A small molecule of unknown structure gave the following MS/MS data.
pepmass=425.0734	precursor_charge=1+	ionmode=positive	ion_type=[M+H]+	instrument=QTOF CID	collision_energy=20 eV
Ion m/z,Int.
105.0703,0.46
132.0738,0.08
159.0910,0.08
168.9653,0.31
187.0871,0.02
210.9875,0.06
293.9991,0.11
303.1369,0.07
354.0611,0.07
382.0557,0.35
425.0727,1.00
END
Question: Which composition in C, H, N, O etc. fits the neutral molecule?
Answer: C19H17BrN6O
Question: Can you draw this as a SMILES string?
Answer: c1(Cc2ccc(C)cc2)nnn(Cc2nc(Cc3cccc(Br)c3)no2)n1
